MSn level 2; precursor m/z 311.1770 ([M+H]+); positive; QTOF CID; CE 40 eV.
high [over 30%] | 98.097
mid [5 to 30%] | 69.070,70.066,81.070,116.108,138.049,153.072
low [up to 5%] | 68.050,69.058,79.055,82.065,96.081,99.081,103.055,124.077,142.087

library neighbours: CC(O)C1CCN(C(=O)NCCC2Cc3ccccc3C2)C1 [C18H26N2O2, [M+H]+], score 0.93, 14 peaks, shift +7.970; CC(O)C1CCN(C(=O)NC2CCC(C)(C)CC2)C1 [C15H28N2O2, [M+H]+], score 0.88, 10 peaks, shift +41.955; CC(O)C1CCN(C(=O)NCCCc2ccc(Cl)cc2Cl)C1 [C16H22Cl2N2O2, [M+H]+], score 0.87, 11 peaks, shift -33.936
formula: C16H23FN2O3
fragments: 153.072 C9H10FO+, 138.049 C8H7FO+, 116.108 C6H14NO+, 98.097 C6H12N+, 96.081 C6H10N+, 81.070 C6H9+, 70.066 C4H8N+, 69.070 C5H9+
smiles: c1(OC)cc(CCNC(=O)N2CCC(C(C)O)C2)ccc1F
